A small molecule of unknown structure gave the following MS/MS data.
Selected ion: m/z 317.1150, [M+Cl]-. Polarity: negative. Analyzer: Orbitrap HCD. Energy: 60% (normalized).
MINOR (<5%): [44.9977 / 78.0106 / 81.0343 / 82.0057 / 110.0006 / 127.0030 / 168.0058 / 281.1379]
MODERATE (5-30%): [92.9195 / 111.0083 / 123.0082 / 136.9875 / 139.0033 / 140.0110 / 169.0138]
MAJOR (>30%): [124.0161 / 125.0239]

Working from [M+Cl]-: M = 317.1150 - 34.9694 = 282.1456 Da.
Formula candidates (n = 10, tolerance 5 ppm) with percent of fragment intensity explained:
C9H23N4O4P -0.3 ppm, 11%
C10H23ClN4O3 -1.0 ppm, 8%
C8H19FN6O4 +1.5 ppm, 58%
C13H24F2O2S -3.2 ppm, 90%
C15H22O5 -4.0 ppm, 95%
Selected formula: C15H22O5 (error -4.0 ppm, RDBE 5).
Going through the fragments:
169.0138 C7H5O5-, loss of C8H17Cl; gallate
140.0110 C6H4O4-, loss of C9H18ClO
139.0033 C6H3O4-, loss of C9H19ClO
125.0239 C6H5O3-, loss of C9H17ClO2
124.0161 C6H4O3-, loss of C9H18ClO2
It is Octyl gallate, C15H22O5; SMILES string CCCCCCCCOC(=O)c1cc(O)c(O)c(O)c1.
So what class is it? Benzoic acids and derivatives
